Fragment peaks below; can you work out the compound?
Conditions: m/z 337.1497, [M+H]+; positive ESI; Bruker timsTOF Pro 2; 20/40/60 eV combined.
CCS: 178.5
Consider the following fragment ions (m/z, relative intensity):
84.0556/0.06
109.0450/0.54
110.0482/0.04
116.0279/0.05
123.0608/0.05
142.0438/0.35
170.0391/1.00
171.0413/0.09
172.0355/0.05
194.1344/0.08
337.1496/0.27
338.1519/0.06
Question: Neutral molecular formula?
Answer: C16H21FN4OS
Question: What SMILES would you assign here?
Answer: CC(Sc1nncn1C)C(=O)NCC(C)(C)c1ccccc1F
